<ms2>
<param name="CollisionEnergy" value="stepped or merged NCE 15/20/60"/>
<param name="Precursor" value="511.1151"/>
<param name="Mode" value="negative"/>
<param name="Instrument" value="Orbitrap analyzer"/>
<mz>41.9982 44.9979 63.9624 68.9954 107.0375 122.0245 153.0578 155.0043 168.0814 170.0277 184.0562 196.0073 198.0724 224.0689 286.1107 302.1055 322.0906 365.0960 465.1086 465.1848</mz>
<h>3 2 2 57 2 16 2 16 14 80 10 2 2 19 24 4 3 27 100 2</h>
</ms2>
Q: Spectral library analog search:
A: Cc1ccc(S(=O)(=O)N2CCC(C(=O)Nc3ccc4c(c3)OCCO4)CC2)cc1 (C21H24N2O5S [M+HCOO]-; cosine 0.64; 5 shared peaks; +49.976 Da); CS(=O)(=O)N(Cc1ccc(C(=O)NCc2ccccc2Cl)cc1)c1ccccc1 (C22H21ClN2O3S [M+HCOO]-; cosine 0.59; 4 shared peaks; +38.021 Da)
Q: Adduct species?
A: [M+HCOO]-
Q: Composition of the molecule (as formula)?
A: C22H21F3N2O4S
Q: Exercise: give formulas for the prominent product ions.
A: 465.1086 C22H20F3N2O4S-, 224.0689 C12H9F3N-, 170.0277 C7H8NO2S-, 155.0043 C6H5NO2S-, 68.9954 CF3-
Q: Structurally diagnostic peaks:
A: 41.9982 = cyanate
Q: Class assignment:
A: Anilides
Q: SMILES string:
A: Cc1c(C(=O)Nc2ccc(S(C)(=O)=O)cc2)cn(CCO)c1-c1ccccc1C(F)(F)F
Q: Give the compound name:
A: Esaxerenone
